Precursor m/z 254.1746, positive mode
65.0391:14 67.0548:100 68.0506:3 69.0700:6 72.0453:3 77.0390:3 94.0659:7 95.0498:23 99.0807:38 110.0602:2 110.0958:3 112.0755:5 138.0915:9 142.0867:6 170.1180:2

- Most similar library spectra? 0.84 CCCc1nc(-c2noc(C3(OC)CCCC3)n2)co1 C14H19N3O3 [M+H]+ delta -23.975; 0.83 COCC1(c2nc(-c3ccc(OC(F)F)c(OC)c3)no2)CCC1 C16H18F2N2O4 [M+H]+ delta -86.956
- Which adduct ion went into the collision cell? [M+H]+
- So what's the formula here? C14H23NO3
- Candidate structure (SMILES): COCC1(C(=O)N2CCOCC3(CC3)C2)CCC1
- Title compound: 8-[1-(methoxymethyl)cyclobutanecarbonyl]-5-oxa-8-azaspiro[2.6]nonane
- Which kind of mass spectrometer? Bruker timsTOF Pro 2
- Energy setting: 40 eV
- CCS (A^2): 156.5
